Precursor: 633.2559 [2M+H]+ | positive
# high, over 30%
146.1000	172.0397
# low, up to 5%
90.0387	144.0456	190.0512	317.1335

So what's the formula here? C17H20N2O2S
Substructures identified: amide, thioether, benzene ring, pyridine
Structure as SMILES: C1C(C(C)C)SCCN1C(=O)c1c[nH]c2ccccc2c1=O
MS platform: Bruker timsTOF Pro 2
Collision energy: 60 eV
CCS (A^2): 245.8
